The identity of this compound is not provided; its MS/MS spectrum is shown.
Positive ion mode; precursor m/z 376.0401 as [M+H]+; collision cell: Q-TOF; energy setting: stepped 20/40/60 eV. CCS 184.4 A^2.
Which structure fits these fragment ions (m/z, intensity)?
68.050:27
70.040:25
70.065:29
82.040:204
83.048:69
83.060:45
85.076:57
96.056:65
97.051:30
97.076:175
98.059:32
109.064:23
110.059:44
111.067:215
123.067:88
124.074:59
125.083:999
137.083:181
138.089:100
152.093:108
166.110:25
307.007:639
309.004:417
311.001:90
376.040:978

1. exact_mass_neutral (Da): 375.0324
2. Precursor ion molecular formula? C13H16Cl2N5O2S+
3. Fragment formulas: 307.007 C11H13Cl2N2O2S+, 137.083 C6H9N4+, 125.083 C5H9N4+, 111.067 C4H7N4+, 82.040 C3H4N3+
4. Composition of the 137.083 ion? C6H9N4+
5. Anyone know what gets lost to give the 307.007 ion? C2H3N3
6. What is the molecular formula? C13H15Cl2N5O2S
7. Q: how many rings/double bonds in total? 8
8. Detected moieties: tertiary amine; sulfonamide; benzene ring; piperazine; aryl chloride
9. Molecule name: 1-(2,5-dichlorobenzenesulfonyl)-4-[(1H-1,2,4-triazol-3-yl)methyl]piperazine
10. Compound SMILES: O=S(=O)(c1cc(Cl)ccc1Cl)N1CCN(Cc2nc[nH]n2)CC1
